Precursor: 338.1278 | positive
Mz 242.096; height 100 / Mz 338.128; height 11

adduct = [M+H]+
neutral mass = 337.1209
formula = C14H19N5O3S
smiles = Cc1nc(S(=O)(=O)N2CCCC(Oc3ncccn3)C2)cn1C
instrument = Orbitrap ID-X
collision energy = NCE 15%
